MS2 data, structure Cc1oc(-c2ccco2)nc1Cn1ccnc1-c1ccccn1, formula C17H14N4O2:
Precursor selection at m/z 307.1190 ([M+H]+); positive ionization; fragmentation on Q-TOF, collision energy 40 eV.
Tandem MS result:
abundant (> 30 %): 94.0289 146.0715 162.0553 | less abundant (5–30 %): 69.0337 119.0604 | low abundance (≤ 5 %): 92.0496 158.0714 172.0875
